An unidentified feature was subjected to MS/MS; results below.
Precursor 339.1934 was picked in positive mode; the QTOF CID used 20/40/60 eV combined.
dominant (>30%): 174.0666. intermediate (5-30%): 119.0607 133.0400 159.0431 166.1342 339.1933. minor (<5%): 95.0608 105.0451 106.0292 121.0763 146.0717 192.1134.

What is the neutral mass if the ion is [M+H]+? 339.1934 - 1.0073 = 338.1861 Da.
10 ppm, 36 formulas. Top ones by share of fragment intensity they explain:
C10H24ClFN10 +1.0 ppm, 90%
C15H23FN6O2 -1.6 ppm, 100%
C18H22N6O +1.8 ppm, 100%
C16H27N4O2P -3.1 ppm, 100%
C15H26N6OS -8.2 ppm, 100%
Candidate C18H22N6O preferred (+1.8 ppm, RDBE 11); candidates such as C15H23FN6O2 achieve the same coverage only with more heteroatom kinds.
The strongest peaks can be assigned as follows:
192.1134 C10H14N3O+, loss of C8H9N3
174.0666 C9H8N3O+, loss of C9H15N3
166.1342 C9H16N3+, loss of C9H7N3O
146.0717 C8H8N3+, loss of C10H15N3O
133.0400 C7H5N2O+, loss of C11H18N4
119.0607 C7H7N2+, loss of C11H16N4O
95.0608 C5H7N2+, loss of C13H16N4O
Putative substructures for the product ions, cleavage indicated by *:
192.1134 *C(=O)N1CCC(c2ccnn2C)CC1
174.0666 *C(=O)c1c[nH]cc1-c1cnn(C)c1
166.1342 *N1CCC(c2ccnn2C)CC1
146.0717 *c1c[nH]cc1-c1cnn(C)c1
With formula C18H22N6O, the structure that explains the spectrum is Cn1cc(-c2c[nH]cc2C(=O)N2CCC(c3ccnn3C)CC2)cn1.
